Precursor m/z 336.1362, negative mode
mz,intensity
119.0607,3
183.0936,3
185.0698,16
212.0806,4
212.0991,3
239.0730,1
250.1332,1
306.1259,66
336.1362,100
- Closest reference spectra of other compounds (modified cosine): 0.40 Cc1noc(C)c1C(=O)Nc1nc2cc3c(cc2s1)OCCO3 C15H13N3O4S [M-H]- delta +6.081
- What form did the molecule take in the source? [M-H]-
- Which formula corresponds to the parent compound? C19H19N3O3
- Assign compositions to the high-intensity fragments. 306.1259 C18H16N3O2-
- What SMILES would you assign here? Cc1ccc(-n2cc(NC(=O)c3occ4c3CCOC4)cn2)c(C)c1
- Instrument: Bruker timsTOF Pro 2
- Collision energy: 20 eV
